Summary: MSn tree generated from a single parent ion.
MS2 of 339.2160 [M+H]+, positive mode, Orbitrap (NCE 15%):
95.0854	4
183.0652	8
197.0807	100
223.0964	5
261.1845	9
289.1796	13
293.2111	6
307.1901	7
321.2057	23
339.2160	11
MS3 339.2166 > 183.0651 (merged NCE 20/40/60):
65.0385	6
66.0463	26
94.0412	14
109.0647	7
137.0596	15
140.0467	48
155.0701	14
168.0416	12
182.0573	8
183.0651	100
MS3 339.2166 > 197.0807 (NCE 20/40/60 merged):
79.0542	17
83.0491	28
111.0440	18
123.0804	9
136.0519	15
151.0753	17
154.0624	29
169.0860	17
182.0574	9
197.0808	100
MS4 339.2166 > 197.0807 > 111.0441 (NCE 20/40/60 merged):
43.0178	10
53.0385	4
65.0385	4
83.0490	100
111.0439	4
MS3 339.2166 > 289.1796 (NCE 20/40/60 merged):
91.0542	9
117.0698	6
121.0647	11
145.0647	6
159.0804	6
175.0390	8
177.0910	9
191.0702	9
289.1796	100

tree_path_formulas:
C19H31O5+ -(C10H20O)-> C9H11O4+
C19H31O5+ -(C9H18O)-> C10H13O4+ -(C4H6O2)-> C6H7O2+
C19H31O5+ -(CH6O2)-> C18H25O3+
Which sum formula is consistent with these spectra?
C19H30O5
Name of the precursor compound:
idebenone
Candidate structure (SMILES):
COC1=C(OC)C(=O)C(CCCCCCCCCCO)=C(C)C1=O
